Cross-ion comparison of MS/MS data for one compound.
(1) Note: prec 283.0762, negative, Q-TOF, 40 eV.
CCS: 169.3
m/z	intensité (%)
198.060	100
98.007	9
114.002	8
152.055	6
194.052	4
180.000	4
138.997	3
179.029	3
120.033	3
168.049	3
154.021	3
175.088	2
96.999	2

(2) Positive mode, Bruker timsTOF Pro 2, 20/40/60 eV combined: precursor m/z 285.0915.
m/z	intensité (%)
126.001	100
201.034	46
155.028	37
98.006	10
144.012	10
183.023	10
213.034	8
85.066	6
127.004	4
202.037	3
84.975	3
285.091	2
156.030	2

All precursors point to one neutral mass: 284.0835 from 283.0762 as [M-H]-, 284.0842 from 285.0915 as [M+H]+.
1. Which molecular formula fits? C12H16N2O4S
2. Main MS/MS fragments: from the [M-H]- precursor, 194.052 C9H10N2OS-; 180.000 C7H4N2O2S-; 138.997 C5H3N2OS-; 114.002 C4H4NOS-; 98.007 C4H4NS-
3. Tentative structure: Cc1nc(C(=O)N(CC(=O)O)C2CCOCC2)cs1
